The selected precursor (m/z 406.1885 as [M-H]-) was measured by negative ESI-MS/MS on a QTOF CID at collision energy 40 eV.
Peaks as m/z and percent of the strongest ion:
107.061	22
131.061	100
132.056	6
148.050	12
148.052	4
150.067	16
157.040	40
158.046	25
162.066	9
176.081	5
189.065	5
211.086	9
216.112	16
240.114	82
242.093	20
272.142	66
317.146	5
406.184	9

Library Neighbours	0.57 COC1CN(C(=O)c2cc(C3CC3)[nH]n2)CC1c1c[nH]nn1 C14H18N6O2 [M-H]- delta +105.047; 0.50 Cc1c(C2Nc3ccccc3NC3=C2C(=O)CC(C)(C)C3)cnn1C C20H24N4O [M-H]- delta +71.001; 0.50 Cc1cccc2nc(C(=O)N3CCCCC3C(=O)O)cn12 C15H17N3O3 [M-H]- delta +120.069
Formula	C22H25N5O3
Precursor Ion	C22H24N5O3-
Fragments	272.142 C15H18N3O2-; 242.093 C13H12N3O2-; 240.114 C14H14N3O-; 162.066 C8H8N3O-; 157.040 C9H5N2O-; 150.067 C7H8N3O-; 131.061 C8H7N2-; 107.061 C6H7N2-
Groups	amide; methoxy; benzene ring; piperidine; pyrazole
Smiles	COC1(c2nc(Cc3ccccc3)no2)CCN(C(=O)c2n[nH]c3c2CCC3)CC1
